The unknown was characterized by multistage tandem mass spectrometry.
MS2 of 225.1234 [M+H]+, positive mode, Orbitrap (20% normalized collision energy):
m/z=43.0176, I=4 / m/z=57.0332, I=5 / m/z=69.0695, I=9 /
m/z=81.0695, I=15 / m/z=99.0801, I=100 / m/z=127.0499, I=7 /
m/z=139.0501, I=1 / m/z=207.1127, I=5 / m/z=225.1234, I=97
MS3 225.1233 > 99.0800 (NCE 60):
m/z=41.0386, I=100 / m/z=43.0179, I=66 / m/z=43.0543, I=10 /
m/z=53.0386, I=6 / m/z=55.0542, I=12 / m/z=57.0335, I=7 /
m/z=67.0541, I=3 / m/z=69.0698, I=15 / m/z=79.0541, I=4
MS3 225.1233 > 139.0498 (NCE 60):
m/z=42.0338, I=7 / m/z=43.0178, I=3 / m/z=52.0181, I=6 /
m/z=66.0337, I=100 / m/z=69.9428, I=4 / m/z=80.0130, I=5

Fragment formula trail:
C11H17N2O3+ -(C5H6N2O2)-> C6H11O+
C11H17N2O3+ -(C5H10O)-> C6H7N2O2+
1. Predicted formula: C11H16N2O3
2. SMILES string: Cc1c(C(=O)O)cnn1CC1CCOCC1
